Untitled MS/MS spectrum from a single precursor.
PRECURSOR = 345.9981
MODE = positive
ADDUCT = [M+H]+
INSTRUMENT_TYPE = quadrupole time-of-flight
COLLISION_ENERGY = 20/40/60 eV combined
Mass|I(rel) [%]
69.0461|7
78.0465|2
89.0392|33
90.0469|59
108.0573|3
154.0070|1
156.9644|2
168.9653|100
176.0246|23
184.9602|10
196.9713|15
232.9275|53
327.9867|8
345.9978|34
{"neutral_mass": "344.9895", "formula": "C10H12BrN5O2S", "rdbe": "7", "groups": "sulfonamide, benzene ring, aryl bromide", "smiles": "Cc1ccc(S(=O)(=O)NCc2nnn(C)n2)c(Br)c1"}
